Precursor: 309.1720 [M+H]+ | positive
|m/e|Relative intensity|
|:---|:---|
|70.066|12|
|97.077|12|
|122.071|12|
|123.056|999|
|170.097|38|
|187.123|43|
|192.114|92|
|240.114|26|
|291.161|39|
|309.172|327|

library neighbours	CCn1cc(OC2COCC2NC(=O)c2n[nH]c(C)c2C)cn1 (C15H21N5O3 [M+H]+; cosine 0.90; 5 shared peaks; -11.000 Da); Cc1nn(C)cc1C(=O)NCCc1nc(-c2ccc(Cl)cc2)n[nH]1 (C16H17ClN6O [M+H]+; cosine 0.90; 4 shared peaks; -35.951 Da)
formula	C18H20N4O
smiles	Cc1[nH]nc(C(=O)N2CCCC2C(C#N)c2ccccc2)c1C
name	2-[1-(4,5-dimethyl-1H-pyrazole-3-carbonyl)pyrrolidin-2-yl]-2-phenylacetonitrile
instrument	Bruker timsTOF Pro 2
collision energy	20 eV
ccs	177.7
